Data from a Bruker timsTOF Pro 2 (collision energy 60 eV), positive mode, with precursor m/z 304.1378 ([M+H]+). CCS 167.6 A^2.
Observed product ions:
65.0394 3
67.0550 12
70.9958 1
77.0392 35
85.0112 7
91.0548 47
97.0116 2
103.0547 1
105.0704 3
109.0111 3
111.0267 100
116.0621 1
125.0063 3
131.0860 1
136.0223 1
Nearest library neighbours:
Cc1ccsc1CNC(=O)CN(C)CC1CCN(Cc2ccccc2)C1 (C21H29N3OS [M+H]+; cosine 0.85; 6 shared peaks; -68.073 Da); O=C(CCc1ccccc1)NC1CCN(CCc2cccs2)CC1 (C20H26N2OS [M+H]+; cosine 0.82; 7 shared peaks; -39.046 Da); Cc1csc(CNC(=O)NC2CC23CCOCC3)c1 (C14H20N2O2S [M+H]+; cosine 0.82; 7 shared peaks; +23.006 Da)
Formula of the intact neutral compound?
C17H21NO2S
Assigned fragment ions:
111.0267 C6H7S+, 91.0548 C7H7+, 77.0392 C6H5+
Top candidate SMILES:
CC(c1ccccc1)C(C)(O)C(=O)NCCc1cccs1
Compound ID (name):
2-hydroxy-2-methyl-3-phenyl-N-[2-(thiophen-2-yl)ethyl]butanamide
